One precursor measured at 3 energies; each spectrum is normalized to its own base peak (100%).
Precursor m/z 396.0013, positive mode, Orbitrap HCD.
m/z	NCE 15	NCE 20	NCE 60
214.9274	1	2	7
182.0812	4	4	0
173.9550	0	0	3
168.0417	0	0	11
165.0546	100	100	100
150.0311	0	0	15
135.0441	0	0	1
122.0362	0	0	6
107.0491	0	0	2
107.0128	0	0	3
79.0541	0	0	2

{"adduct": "[M+H]+", "fragments": "165.0546 C9H9O3+, 150.0311 C8H6O3+", "formula": "C15H14BrN3O3S", "smiles": "COc1cccc(OC)c1C(=O)NC(=S)Nc1ccc(Br)cn1"}
